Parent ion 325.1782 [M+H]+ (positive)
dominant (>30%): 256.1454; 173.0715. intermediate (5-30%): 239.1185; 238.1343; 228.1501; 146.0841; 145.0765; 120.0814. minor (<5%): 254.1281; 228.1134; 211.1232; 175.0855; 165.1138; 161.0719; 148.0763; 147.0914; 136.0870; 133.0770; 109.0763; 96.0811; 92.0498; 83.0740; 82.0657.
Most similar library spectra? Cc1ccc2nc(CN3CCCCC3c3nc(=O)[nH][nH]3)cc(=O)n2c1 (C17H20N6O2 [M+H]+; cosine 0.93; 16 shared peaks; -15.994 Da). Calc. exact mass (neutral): 324.1699. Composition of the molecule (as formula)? C17H20N6O. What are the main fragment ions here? 256.1454 C15H18N3O+; 228.1501 C14H18N3+; 173.0715 C10H9N2O+. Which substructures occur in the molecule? tertiary amine; pyridine; piperidine; pyrimidine. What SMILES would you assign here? Cc1ccc2nc(CN3CCCCC3c3nnc[nH]3)cc(=O)n2c1. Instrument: Bruker timsTOF Pro 2. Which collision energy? 40 eV. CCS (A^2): 177.5.
